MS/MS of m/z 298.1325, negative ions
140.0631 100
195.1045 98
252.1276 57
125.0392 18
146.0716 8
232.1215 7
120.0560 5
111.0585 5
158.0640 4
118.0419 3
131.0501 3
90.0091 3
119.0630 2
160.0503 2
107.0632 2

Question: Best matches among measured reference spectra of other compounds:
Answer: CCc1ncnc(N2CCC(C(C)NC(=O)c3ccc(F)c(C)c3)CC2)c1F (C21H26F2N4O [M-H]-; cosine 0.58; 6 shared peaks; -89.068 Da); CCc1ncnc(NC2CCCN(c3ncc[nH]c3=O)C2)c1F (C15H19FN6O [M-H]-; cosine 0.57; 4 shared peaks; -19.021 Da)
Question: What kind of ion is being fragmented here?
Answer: [M+HCOO]-
Question: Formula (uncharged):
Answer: C11H16FN5O
Question: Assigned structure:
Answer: CCc1ncnc(N2CC(NC(=O)NC)C2)c1F
Question: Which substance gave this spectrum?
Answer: 1-[1-(6-ethyl-5-fluoropyrimidin-4-yl)azetidin-3-yl]-3-methylurea
Question: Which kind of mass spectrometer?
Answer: Bruker timsTOF Pro 2
Question: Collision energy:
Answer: 20/40/60 eV combined
Question: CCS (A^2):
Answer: 173.5
